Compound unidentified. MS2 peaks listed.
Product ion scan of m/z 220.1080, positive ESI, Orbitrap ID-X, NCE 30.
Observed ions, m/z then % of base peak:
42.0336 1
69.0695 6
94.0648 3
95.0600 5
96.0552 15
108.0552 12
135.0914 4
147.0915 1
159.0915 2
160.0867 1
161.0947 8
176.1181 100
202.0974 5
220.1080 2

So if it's [M+H]+, the molecule itself is 220.1080 - 1.0073 = 219.1007 Da.
5 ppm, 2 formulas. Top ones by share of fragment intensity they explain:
C11H13N3O2 -0.2 ppm, 100%
C6H14ClN7 +3.7 ppm, 19%
Anyone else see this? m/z 176.1181 fits C10H14N3+ from C11H13N3O2 but nothing from C6H14ClN7.
C11H13N3O2 is favoured by the fragmentation data (-0.2 ppm; RDBE 7).
Peak-by-peak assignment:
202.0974 C11H12N3O+, loss of water (H2O)
176.1181 C10H14N3+, loss of carbon dioxide (CO2)
161.0947 C9H11N3+, loss of C2H3O2
Suggested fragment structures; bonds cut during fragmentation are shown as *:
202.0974 *C(=O)c1cc(C)n(-c2cnn(C)c2)c1C
176.1181 *c1cc(C)n(-c2cnn(C)c2)c1C
Final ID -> Cc1cc(C(=O)O)c(C)n1-c1cnn(C)c1 | C11H13N3O2
